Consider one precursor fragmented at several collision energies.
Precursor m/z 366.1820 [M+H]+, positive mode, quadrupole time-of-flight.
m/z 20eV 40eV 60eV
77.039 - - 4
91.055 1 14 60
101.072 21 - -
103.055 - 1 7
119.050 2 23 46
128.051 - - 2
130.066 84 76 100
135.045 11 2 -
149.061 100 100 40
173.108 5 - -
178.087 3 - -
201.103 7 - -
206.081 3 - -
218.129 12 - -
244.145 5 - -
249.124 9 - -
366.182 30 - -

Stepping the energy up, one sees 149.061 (C9H9O2+) lose its lead to 130.066 (C9H8N+).
FORMULA: C21H23N3O3
SMILES: CCN(Cc1ccc2[nH]ccc2c1)C(=O)NC(C)c1ccc2c(c1)OCO2
